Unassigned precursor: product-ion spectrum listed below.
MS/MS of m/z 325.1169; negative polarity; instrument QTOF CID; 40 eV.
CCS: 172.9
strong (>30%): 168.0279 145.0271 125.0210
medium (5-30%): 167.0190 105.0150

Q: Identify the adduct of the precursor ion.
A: [M-H]-
Q: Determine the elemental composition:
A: C16H17F3N2O2
Q: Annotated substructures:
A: amide, lactam, benzene ring, aryl fluoride
Q: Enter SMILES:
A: O=C(Cc1cc(F)c(F)cc1F)NC1CCC(=O)NC1C1CC1
